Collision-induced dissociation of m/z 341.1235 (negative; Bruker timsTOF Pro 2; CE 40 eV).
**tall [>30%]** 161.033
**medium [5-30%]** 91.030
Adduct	[M-H]-
Candidate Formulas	C15H17F3N4O2 (+1.2 ppm), C14H24F2O5S (-1.4 ppm), C14H28Cl2N2OS (+2.4 ppm), C11H24FN4O3PS (+5.0 ppm), C18H24F2S2 (+5.9 ppm); 69 CHNOPSFCl formulas within 10 ppm
Formula	C15H17F3N4O2
Fragments	161.033 C6H4F3N2-, 91.030 C5H3N2-
Groups	alcohol; pyridine; trifluoromethyl
Smiles	Cc1noc(C2CC(O)C(CNc3cccc(C(F)(F)F)n3)C2)n1
